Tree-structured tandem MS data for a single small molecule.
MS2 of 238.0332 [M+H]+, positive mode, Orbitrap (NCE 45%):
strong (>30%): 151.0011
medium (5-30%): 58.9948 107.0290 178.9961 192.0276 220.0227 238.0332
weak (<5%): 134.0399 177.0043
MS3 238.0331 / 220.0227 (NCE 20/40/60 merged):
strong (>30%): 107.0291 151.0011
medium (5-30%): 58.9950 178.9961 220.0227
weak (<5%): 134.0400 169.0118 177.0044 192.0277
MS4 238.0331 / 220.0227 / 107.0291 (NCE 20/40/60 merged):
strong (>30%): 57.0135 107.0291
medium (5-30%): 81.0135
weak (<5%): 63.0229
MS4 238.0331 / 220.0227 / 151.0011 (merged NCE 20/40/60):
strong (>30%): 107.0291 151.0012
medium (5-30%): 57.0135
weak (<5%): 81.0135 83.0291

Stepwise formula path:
C11H9FNO2S+, minus H2O gives C11H7FNOS+
{"formula": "C11H8FNO2S", "smiles": "c1cc(F)ccc1-c1sc(C)nc1C(=O)O"}
